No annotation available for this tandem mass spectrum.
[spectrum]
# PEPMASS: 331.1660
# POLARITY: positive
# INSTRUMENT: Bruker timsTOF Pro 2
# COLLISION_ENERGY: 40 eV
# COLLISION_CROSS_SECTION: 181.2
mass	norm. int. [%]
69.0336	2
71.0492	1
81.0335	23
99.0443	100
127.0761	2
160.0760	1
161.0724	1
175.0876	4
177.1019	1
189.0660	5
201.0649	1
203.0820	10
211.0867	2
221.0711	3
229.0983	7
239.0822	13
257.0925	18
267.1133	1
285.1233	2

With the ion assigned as [M+H]+, the free molecule has mass 331.1660 - 1.0073 = 330.1587.
Mass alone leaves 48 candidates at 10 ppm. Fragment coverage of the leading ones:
C11H22N8O2S +0.2 ppm, 89%
C18H22N2O4 +2.3 ppm, 90%
C13H23ClN6O2 +4.9 ppm, 86%
C12H23N6O3P +5.4 ppm, 91%
C11H19FN8O3 +7.0 ppm, 91%
Result: C18H22N2O4 (+2.3 ppm, RDBE 9). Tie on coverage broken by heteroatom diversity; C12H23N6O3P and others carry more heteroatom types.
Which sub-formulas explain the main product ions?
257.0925 C14H13N2O3+, loss of C4H10O
239.0822 C14H11N2O2+, loss of C4H12O2
229.0983 C13H13N2O2+, loss of C5H10O2
203.0820 C11H11N2O2+, loss of C7H12O2
189.0660 C10H9N2O2+, loss of C8H14O2
99.0443 C5H7O2+, loss of C13H16N2O2
81.0335 C5H5O+, loss of C13H18N2O3
Solution: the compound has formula C18H22N2O4 and SMILES O=C1CCCN1c1cccc(NC(=O)C2(C(=O)OCC)CCC2)c1.
